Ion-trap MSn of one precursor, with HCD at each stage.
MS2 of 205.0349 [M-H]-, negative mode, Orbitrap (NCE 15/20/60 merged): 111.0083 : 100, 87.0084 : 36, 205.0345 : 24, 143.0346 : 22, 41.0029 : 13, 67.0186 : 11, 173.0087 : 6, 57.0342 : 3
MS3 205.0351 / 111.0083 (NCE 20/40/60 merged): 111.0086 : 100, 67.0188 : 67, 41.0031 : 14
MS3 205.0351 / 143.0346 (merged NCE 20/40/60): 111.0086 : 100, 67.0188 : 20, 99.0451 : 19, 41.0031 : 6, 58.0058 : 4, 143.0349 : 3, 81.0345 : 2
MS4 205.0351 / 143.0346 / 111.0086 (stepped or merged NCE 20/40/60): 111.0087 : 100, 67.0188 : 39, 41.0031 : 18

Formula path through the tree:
C7H9O7-, minus C2H6O4 gives C5H3O3-
C7H9O7-, minus CH2O3 gives C6H7O4-, minus CH4O gives C5H3O3-
FORMULA: C7H10O7
NP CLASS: Fatty acids; Fatty Acids and Conjugates; Hydroxy fatty acids
SMILES: C(C(=O)O)C(O)(CC(=O)OC)C(=O)O
